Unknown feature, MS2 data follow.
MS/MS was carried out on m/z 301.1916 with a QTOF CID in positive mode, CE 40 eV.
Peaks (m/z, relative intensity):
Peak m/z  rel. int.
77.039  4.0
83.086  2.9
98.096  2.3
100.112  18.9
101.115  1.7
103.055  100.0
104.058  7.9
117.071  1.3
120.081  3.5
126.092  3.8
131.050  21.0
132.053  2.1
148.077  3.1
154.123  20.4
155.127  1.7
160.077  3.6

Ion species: [M+H-NH3]+. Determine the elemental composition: C18H27N3O2. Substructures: amide; primary amine; benzene ring; piperidine. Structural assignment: CC1CCCN(C(=O)CCNC(=O)C(C)(N)c2ccccc2)C1.
